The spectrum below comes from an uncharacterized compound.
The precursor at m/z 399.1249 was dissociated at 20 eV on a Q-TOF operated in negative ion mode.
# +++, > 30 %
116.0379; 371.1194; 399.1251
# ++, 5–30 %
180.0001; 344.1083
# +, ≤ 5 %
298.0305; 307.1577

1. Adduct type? [M-H]-
2. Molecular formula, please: C18H20N6O3S
3. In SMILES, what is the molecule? CCN(CC)C(=O)c1ccc(NS(=O)(=O)c2cccc(-n3cnnn3)c2)cc1
